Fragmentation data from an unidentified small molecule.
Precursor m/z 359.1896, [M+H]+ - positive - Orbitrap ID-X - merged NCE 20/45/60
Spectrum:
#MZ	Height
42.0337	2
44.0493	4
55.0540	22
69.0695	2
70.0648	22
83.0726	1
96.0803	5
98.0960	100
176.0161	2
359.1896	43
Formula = C19H26N4OS
Groups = amide; tertiary amine; benzene ring; piperidine; pyrrolidine; thiazole
Smiles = Cc1nc2ccc(C(=O)NC3CCN(C4CCN(C)CC4)C3)cc2s1
